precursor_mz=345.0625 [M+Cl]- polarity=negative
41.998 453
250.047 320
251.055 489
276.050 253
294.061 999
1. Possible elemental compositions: C11H19ClN2O6 (-0.2 ppm), C6H15F4N6O2P (+0.2 ppm), C15H13F3N2O2 (+0.6 ppm); 32 CHNOPSFCl formulas within 5 ppm
2. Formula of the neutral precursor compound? C15H13F3N2O2
3. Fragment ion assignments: 294.061 C14H9F3N2O2-; 41.998 CNO-
4. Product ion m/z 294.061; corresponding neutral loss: CH4Cl
5. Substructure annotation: amide, methoxy, aniline nitrogen, benzene ring, trifluoromethyl
6. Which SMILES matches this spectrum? c1c(Nc2ccc(OC)cc2C(N)=O)cccc1C(F)(F)F
7. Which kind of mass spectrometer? Orbitrap ID-X
8. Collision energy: NCE 60%
